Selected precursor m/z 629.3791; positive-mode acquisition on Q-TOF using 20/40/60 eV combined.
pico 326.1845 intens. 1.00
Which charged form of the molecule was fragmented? [2M+Na]+. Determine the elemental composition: C17H25N3O2. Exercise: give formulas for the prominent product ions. 326.1845 C17H25N3NaO2+. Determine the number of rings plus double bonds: 7.
